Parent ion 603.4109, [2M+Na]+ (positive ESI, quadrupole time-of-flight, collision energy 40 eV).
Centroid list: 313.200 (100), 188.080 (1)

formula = C16H26N4O
precursor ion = C32H52N8NaO2+
rdbe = 6
groups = urea, pyrrolidine, pyrazole
name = 3-(cyclopropylmethyl)-N-{[1-(propan-2-yl)-1H-pyrazol-3-yl]methyl}pyrrolidine-1-carboxamide
smiles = CC(C)n1ccc(CNC(=O)N2CCC(CC3CC3)C2)n1
